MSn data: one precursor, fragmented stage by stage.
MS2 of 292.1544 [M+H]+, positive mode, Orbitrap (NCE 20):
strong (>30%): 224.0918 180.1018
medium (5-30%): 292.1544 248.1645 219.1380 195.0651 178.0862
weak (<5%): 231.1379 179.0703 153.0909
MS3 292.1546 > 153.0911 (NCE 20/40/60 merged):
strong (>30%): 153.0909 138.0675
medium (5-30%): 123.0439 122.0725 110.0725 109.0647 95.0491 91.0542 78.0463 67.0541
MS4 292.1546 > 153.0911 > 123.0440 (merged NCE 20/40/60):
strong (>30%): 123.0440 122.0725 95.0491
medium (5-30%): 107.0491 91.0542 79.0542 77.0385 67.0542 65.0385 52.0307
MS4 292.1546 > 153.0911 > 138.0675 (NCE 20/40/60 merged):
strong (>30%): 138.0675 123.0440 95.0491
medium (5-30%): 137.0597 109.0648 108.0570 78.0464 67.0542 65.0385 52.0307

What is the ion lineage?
C16H22NO4+ -(C7H9NO2)-> C9H13O2+ -(C2H6)-> C7H7O2+
C16H22NO4+ -(C7H9NO2)-> C9H13O2+ -(CH3)-> C8H10O2+
formula: C16H21NO4
smiles: COc1cc(OC)cc(C(C(=O)O)N2CC=C(C)CC2)c1
